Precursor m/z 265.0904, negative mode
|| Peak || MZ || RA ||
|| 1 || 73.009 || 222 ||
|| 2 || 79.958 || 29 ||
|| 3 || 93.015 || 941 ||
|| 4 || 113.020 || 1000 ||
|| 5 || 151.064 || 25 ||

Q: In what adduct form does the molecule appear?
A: [M-H]-
Q: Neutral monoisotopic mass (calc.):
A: 266.0979
Q: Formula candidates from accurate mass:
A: C12H12F2N4O (-0.9 ppm), C10H17F2N2O2P (-7.1 ppm), C12H17F3OS (+9.2 ppm); 21 CHNOPSFCl formulas within 10 ppm
Q: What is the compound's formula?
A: C12H12F2N4O
Q: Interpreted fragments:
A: 113.020 C6H3F2-, 93.015 C6H2F-, 73.009 C6H-
Q: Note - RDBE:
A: 8
Q: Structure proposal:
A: CCn1cnnc1CNC(=O)c1cc(F)ccc1F
Q: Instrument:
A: Bruker timsTOF Pro 2
Q: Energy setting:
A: 20/40/60 eV combined
Q: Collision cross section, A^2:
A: 157.7
